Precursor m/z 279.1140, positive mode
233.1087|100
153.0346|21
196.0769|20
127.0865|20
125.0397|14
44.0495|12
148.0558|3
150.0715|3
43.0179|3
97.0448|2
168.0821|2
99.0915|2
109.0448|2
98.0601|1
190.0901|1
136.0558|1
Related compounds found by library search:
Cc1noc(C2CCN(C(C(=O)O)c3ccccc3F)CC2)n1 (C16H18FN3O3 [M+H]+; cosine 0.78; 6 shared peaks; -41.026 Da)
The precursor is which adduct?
[M+H]+
Which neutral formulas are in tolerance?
C14H15FN2O3 (+0.2 ppm), C11H19ClF4O (+2.4 ppm), C10H19F4O2P (+3.0 ppm); 17 CHNOPSFCl formulas within 5 ppm
What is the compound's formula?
C14H15FN2O3
Instrument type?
Orbitrap ID-X
Energy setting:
NCE 30%
